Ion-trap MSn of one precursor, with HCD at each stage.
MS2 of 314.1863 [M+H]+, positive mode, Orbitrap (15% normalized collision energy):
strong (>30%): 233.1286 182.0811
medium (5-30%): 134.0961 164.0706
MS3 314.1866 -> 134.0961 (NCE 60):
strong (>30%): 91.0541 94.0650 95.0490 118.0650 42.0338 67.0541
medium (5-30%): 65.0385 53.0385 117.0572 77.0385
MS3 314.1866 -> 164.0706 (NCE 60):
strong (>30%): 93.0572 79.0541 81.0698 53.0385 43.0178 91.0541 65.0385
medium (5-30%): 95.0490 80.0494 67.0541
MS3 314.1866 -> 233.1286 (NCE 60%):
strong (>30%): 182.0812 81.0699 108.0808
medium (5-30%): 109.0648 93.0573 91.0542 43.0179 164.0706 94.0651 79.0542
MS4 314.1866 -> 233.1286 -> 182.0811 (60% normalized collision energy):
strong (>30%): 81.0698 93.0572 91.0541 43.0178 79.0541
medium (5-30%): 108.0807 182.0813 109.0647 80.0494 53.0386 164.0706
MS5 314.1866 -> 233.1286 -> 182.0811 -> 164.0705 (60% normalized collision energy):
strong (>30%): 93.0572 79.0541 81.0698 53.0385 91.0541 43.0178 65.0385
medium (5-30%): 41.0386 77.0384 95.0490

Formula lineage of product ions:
C18H24N3O2+ -(C9H12N2O2)-> C9H12N+
C18H24N3O2+ -(C9H14N2)-> C9H10NO2+
C18H24N3O2+ -(C5H7N)-> C13H17N2O2+
FORMULA	C18H23N3O2
SMILES	c1ccc(C2CCCN2C(=O)c2cc(C)c(CC)[nH]c2=O)n1C
